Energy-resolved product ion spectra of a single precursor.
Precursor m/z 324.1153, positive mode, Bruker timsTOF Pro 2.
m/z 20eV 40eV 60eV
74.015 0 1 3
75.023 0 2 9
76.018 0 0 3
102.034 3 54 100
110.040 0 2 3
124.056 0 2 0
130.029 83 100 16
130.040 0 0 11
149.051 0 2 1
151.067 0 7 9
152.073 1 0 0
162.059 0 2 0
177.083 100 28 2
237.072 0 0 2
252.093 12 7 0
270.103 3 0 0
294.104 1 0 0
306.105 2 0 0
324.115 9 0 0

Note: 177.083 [C10H10FN2+] is the top peak at low CE, replaced by 102.034 [C7H4N+] once the energy is high.
ADDUCT: [M+H]+
FRAGMENTS: 252.093 C15H11FN3+; 177.083 C10H10FN2+; 130.029 C8H4NO+; 102.034 C7H4N+
FORMULA: C18H14FN3O2
SMILES: CN1C(=O)CCN(C(=O)c2cccc(C#N)c2)c2ccc(F)cc21
